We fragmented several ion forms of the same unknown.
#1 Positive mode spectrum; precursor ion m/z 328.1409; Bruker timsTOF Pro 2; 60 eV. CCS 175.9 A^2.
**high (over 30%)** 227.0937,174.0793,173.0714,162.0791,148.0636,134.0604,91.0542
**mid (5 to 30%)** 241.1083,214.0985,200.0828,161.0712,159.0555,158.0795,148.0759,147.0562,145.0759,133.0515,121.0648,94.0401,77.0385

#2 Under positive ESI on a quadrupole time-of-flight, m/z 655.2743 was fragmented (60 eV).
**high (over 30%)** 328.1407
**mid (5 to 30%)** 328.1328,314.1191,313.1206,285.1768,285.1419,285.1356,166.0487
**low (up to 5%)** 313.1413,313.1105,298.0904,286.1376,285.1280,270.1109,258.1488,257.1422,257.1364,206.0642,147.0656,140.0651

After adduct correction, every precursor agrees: 327.1336 from 328.1409 as [M+H]+, 327.1335 from 655.2743 as [2M+H]+.
formula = C16H17N5O3
fragments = from the [2M+H]+ precursor, 328.1407 C16H18N5O3+
name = 8-(2-methoxy-5-methylphenyl)-1-methyl-1H,2H,3H,4H,6H,7H,8H-imidazo[1,2-g]purine-2,4-dione
smiles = COc1ccc(C)cc1N1CCn2c1nc1c2c(=O)[nH]c(=O)n1C
